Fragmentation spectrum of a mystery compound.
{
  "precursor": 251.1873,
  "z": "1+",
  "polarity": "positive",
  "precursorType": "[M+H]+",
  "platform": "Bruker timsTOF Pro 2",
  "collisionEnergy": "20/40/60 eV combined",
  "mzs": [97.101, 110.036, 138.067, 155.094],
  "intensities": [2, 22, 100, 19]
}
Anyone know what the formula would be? C13H22N4O. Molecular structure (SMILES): CCn1nc(C)c(C(=O)NC(C)(C)C2CCC2)n1. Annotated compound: N-(2-cyclobutylpropan-2-yl)-2-ethyl-5-methyl-2H-1,2,3-triazole-4-carboxamide.
